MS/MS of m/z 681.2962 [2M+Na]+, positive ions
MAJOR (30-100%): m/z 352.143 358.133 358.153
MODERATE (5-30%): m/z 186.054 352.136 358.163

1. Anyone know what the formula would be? C18H20FN3O2
2. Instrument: Bruker timsTOF Pro 2
3. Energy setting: 60 eV
4. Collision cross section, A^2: 264.5
